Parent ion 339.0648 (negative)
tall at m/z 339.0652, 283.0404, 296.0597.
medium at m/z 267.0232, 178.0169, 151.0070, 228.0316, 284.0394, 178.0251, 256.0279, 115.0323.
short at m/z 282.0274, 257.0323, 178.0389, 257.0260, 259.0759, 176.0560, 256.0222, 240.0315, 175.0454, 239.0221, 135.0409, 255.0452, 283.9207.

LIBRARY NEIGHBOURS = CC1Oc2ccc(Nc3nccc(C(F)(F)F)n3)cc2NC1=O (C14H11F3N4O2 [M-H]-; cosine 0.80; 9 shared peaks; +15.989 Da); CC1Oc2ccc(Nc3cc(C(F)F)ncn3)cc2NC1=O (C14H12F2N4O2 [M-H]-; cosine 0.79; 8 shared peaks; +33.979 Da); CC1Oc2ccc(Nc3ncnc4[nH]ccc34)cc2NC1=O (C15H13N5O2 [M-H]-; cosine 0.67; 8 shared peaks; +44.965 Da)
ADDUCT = [M-H]-
NEUTRAL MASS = 340.0727
CANDIDATE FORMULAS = C17H12F4O3 (-0.5 ppm), C13H18ClFO7 (-1.3 ppm), C17H13ClN4O2 (-1.8 ppm), C17H18ClFO2S (+6.1 ppm); 115 CHNOPSFCl formulas within 10 ppm
FORMULA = C17H13ClN4O2
NEUTRAL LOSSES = CHNO (isocyanic acid) to 296.0597
SMILES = CC1Oc2ccc(Nc3ncnc4cc(Cl)ccc34)cc2NC1=O
INSTRUMENT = Bruker timsTOF Pro 2
COLLISION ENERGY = stepped 20/40/60 eV
CCS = 180.0
